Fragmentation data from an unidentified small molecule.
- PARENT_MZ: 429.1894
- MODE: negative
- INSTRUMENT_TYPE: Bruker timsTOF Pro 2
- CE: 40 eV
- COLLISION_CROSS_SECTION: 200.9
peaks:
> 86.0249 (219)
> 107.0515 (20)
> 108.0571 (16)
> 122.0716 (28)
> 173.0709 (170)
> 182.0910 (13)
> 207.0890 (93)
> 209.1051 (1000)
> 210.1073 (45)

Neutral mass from [M+HCOO]-: 429.1894 - 44.9982 = 384.1912 Da.
Formula: C19H24N6O3, +0.5 ppm, RDBE 11 (one of 79 candidates at 10 ppm).
Product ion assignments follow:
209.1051 C9H13N4O2-, loss of C11H12N2O3
173.0709 C10H9N2O-, loss of C10H16N4O4
86.0249 C3H4NO2-, loss of C17H21N5O3
Putative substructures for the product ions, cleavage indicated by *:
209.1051 *C(C)Nc1cnn(CC(=O)NCCO)c1
173.0709 *c1nnc(-c2ccc(C)c(C)c2)o1
86.0249 *C(=O)NCCO
Verdict: Cc1ccc(-c2nnc(C(C)Nc3cnn(CC(=O)NCCO)c3)o2)cc1C (formula C19H24N6O3).
